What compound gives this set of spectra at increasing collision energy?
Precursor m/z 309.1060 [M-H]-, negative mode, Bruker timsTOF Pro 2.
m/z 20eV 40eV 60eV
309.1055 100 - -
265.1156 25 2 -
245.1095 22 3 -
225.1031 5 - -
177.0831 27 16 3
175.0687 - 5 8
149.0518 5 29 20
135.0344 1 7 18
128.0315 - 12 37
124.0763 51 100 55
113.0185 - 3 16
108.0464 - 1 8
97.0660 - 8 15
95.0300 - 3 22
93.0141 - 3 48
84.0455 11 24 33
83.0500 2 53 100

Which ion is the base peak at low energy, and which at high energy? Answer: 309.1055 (C15H15F2N2O3-) and 83.0500 (C5H7O-), respectively.
1. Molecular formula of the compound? C15H16F2N2O3
2. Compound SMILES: O=C(O)C1(C(=O)NC2CCN(c3c(F)cccc3F)C2)CC1
